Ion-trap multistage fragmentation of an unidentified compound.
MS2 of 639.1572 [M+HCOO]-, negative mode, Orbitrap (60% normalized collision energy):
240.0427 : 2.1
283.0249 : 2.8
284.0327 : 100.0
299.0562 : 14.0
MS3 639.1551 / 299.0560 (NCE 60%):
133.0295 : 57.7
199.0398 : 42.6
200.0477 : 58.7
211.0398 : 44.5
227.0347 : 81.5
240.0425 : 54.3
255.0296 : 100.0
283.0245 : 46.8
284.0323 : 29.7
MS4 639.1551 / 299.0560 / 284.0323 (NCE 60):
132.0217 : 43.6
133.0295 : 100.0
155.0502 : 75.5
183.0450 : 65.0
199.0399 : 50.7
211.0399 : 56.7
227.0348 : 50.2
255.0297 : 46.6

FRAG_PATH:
C28H31O17-, minus C12H20O11 gives C16H11O6-, minus CH3 gives C15H8O6-
Question: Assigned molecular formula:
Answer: C27H30O15
Question: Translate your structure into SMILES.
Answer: COc1c(OC2OC(COC3OCC(O)C(O)C3O)C(O)C(O)C2O)cc2occ(-c3ccc(O)cc3)c(=O)c2c1O
Question: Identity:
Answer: Tectorigenin 7-O-xylosylglucoside
